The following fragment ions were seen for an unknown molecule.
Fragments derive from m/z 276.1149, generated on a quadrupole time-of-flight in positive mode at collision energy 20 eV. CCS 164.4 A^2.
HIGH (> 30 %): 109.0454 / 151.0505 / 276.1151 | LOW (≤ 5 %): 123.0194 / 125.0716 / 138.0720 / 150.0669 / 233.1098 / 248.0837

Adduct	[M+H]+
Formula	C14H14FN3O2
Smiles	C(NC(=O)c1cnn2c1OCCC2)c1ccc(F)cc1
